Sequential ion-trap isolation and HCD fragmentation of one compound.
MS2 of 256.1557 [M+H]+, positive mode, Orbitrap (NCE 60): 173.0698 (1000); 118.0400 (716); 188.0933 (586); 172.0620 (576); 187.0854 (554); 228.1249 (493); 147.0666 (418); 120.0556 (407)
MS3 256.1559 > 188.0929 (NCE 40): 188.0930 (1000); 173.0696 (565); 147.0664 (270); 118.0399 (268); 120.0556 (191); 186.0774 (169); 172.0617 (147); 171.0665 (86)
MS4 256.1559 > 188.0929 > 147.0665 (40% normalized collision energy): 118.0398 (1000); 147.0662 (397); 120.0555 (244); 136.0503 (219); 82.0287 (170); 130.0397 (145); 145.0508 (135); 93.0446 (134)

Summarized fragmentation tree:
C14H18N5+ -(C5H8)-> C9H10N5+ -(C2H3N)-> C7H7N4+
{"formula": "C14H17N5", "smiles": "Cc1nn(C)c2nc(NCC3CCC3)c(C#N)cc12"}
